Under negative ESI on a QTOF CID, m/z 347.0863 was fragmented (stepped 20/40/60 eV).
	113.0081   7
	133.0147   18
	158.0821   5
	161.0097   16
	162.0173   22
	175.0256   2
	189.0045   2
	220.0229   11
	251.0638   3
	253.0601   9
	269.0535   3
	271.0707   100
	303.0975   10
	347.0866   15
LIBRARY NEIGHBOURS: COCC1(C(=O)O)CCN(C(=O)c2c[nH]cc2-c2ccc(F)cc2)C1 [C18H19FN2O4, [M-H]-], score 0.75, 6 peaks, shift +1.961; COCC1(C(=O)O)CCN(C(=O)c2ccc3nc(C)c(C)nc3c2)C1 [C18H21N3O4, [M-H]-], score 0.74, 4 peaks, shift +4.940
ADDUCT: [M-H]-
FORMULA: C14H15F3N2O5
NEUTRAL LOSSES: CO2 (carbon dioxide) to 303.0975
SMILES: COCC1(C(=O)O)CCCN1C(=O)c1ccc(C(F)(F)F)[nH]c1=O
